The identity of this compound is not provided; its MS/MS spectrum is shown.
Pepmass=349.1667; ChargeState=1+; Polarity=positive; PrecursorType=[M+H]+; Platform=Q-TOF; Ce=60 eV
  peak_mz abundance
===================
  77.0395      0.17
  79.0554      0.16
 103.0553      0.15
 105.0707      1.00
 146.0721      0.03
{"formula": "C20H20N4O2", "smiles": "Cc1ccc(CN2C(=O)CCC2C(=O)Nc2cccc3cn[nH]c23)cc1"}
